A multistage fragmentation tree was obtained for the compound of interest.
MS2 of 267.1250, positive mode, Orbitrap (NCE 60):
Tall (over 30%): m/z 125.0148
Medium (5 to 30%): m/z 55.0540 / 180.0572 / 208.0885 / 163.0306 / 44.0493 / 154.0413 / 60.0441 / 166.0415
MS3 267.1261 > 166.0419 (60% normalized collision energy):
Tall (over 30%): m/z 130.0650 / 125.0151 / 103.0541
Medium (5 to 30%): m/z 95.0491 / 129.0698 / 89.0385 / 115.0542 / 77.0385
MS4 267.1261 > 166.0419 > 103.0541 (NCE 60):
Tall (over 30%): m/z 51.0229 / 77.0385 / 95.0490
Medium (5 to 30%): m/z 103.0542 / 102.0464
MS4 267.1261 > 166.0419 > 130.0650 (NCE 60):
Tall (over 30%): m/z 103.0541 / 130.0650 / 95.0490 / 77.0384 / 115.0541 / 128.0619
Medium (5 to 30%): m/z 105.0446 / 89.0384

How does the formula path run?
C14H20ClN2O+ -(C5H11NO)-> C9H9ClN+ -(CH2ClN)-> C8H7+
C14H20ClN2O+ -(C5H11NO)-> C9H9ClN+ -(ClH)-> C9H8N+
Question: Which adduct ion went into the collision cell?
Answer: [M+H]+
Question: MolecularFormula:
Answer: C14H19ClN2O
Question: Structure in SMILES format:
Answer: CC(=O)NC1CCNC(Cc2ccc(Cl)cc2)C1
